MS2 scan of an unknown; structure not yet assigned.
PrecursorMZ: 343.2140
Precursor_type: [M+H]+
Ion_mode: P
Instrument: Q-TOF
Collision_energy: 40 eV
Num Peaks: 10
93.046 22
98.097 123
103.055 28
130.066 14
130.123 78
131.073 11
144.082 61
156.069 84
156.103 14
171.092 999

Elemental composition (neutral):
C19H26N4O2
Structure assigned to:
3-methoxy-4-methyl-N-{1-[2-(1H-pyrazol-1-yl)phenyl]ethyl}piperidine-1-carboxamide
Annotation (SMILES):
COC1CN(C(=O)NC(C)c2ccccc2-n2cccn2)CCC1C
